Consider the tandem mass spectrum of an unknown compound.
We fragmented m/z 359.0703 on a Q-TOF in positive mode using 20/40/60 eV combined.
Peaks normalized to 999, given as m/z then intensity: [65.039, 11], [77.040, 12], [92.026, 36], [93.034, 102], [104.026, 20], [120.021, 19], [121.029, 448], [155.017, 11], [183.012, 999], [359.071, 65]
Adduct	[M+H]+
Formula	C17H14N2O5S
Smiles	CS(=O)(=O)c1ccc(-c2nc(-c3ccc4c(c3)OCCO4)no2)cc1
